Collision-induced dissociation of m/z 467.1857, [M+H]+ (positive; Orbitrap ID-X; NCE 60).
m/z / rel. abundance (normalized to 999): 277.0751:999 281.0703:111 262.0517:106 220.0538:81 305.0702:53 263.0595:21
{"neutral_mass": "466.1787", "precursor_ion": "C23H27N6O3S+", "fragments": "305.0702 C13H13N4O3S+, 277.0751 C12H13N4O2S+", "formula": "C23H26N6O3S", "rdbe": "14", "groups": "amide, aniline nitrogen, thioether, benzene ring, piperazine, pyrimidine", "smiles": "Cn1c(=O)c2c(SCC(=O)N3CCN(c4ccccc4)CC3)nc(C3CC3)nc2n(C)c1=O"}
